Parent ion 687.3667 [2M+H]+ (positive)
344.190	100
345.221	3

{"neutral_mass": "343.1808", "formula": "C18H22FN5O", "instrument": "Bruker timsTOF Pro 2", "collision_energy": "20 eV", "ccs": "258.7"}
